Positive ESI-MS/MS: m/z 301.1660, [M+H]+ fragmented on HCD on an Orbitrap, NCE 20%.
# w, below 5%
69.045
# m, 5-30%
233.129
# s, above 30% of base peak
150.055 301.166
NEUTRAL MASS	300.1586
FORMULA	C16H20N4O2
SMILES	Cc1ccc(C(=O)N2CCC(n3ccnc3)CC2)c(OC)n1
